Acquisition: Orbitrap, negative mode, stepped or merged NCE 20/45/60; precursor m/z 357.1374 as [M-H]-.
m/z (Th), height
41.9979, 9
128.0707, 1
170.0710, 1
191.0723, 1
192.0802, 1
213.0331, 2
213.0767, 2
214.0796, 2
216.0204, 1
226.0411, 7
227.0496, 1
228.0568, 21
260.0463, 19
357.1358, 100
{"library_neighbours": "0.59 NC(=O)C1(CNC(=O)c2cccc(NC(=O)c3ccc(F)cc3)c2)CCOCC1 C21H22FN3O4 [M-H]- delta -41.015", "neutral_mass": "358.1448", "formula": "C20H23ClN2O2", "fragments": "41.9979 CNO-", "smiles": "C(O)C(NC(=O)C(C)c1ccc2c(c1)[nH]c1ccc(Cl)cc12)C(C)C"}
